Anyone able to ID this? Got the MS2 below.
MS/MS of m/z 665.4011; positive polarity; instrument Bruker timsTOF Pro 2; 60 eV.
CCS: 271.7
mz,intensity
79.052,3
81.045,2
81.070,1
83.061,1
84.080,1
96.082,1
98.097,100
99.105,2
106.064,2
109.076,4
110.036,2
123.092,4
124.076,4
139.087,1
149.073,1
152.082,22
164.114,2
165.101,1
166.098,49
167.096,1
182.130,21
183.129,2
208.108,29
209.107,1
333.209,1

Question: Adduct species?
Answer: [2M+H]+
Question: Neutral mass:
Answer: 332.1961
Question: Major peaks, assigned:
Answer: 208.108 C10H14N3O2+, 182.130 C9H16N3O+, 166.098 C8H12N3O+, 152.082 C7H10N3O+, 124.076 C7H10NO+, 123.092 C7H11N2+, 109.076 C6H9N2+, 98.097 C6H12N+
Question: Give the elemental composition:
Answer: C16H24N6O2
Question: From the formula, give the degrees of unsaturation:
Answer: 8
Question: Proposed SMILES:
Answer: CCCn1cc(NC(=O)N2CCCCCC2c2noc(C)n2)cn1
